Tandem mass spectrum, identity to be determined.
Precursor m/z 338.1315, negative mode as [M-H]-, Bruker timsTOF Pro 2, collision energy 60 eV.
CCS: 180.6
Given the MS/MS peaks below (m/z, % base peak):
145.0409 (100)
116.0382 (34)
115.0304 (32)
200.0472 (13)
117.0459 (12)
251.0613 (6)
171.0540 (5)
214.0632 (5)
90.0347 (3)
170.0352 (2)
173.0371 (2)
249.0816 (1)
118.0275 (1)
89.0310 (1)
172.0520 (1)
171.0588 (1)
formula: C19H18FN3O2
smiles: CCN(C(=O)c1n[nH]c2ccccc2c1=O)C(C)c1ccc(F)cc1
